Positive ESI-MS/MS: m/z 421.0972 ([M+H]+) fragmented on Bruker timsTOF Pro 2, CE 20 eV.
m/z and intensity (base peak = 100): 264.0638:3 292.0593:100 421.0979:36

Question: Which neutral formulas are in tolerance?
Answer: C19H18F2N4OS2 (+2.2 ppm), C10H22Cl2F4N6OS (+2.4 ppm), C11H19F6N2O6P (+3.4 ppm), C20H20O8S (+4.8 ppm), C17H9F5N8 (+6.9 ppm); 270 CHNOPSFCl formulas within 10 ppm
Question: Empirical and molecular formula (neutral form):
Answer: C19H18F2N4OS2
Question: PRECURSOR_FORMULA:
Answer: C19H19F2N4OS2+
Question: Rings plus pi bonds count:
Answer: 12
Question: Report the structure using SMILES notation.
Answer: C(Sc1nc(N)c2c3c(sc2n1)CCCCC3)C(=O)Nc1c(F)cccc1F
